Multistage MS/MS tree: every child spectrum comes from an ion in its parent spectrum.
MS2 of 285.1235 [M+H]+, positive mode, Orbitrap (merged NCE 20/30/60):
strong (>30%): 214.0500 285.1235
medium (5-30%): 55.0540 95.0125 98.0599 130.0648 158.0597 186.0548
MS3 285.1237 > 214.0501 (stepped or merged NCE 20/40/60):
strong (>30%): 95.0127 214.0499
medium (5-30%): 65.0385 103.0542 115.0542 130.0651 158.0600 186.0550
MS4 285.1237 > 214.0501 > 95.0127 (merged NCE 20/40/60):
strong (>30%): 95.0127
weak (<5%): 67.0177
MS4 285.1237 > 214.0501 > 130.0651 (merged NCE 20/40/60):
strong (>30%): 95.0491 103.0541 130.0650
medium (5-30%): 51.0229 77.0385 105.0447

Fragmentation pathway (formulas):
C16H17N2O3+ -(C4H9N)-> C12H8NO3+ -(C7H5NO)-> C5H3O2+
C16H17N2O3+ -(C4H9N)-> C12H8NO3+ -(C3O3)-> C9H8N+
FORMULA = C16H16N2O3
SMILES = o1cccc1C(=O)Nc1cccc(C(=O)N2CCCC2)c1
